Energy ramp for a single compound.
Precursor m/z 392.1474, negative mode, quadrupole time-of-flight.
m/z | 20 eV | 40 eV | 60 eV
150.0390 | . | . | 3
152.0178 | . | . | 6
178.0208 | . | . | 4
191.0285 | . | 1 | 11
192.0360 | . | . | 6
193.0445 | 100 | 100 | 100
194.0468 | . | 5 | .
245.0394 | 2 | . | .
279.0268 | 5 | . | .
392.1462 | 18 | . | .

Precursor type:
[M-H]-
MS2 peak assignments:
193.0445 C9H9N2OS-; 191.0285 C9H7N2OS-
Chemical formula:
C19H27N3O2S2
Molecular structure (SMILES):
Cc1c(C)sc2nc(CSC(C)C(=O)N3CCC(C)CC3C)[nH]c(=O)c12
